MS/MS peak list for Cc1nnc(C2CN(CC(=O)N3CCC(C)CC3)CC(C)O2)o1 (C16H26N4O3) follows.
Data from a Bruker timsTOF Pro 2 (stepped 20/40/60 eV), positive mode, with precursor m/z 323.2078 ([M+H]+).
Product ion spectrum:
196.1087 100
112.0760 82
323.2083 71
111.0557 28
239.1759 24
84.0809 8
197.1658 4
99.0556 4
CCS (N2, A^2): 176.7
